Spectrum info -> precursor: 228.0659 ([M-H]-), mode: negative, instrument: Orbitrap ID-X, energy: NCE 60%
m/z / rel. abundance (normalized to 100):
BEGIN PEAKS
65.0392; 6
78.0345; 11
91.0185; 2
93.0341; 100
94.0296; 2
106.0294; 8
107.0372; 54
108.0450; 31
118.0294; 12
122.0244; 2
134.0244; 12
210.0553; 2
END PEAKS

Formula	C13H11NO3
Rdbe	9
Smiles	O=C(Nc1ccc(O)cc1)c1ccccc1O
Name	osalmid
